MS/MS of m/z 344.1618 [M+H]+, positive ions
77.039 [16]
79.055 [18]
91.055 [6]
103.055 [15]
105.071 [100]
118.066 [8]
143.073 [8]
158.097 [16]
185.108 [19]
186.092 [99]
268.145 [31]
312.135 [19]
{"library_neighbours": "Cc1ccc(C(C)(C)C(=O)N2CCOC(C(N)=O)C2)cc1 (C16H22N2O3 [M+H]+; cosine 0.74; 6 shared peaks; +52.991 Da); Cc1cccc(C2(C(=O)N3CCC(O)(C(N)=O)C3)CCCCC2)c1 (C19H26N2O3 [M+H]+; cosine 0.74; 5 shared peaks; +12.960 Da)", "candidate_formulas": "C15H22FN3O5 (+0.5 ppm), C16H26FN3S2 (-2.0 ppm), C18H21N3O4 (+3.8 ppm), C14H23FN5O2P (-8.2 ppm); 50 CHNOPSFCl formulas within 10 ppm", "formula": "C18H21N3O4", "smiles": "C1(=O)CC(C(=O)O)C(c2cnn(C)c2)N1Cc1cccc(COC)c1", "instrument": "Bruker timsTOF Pro 2", "collision_energy": "20/40/60 eV combined", "ccs": "177.4"}
